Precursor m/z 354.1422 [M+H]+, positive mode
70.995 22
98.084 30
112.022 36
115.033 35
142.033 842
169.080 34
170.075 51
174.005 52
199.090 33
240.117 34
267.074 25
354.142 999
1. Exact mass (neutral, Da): 353.1344
2. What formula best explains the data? C15H23N5OS2
3. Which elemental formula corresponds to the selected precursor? C15H24N5OS2+
4. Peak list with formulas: 170.075 C7H12N3S+; 142.033 C6H8NOS+; 112.022 C5H6NS+
5. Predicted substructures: methoxy; tertiary amine; thiazole
6. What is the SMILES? CCc1nsc(N2CCCN(Cc3csc(COC)n3)CC2)n1
7. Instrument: Bruker timsTOF Pro 2
8. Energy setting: 20/40/60 eV combined
9. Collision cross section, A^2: 175.8
